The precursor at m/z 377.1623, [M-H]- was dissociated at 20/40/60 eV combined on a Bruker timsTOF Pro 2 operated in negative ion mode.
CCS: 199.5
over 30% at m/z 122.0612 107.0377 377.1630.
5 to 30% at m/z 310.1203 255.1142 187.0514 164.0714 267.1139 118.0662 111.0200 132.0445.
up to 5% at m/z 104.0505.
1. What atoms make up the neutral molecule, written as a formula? C21H22N4O3
2. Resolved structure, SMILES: C(=O)(CN(Cc1nc(C2CC2)no1)c1ccccc1)Nc1cccc(OC)c1
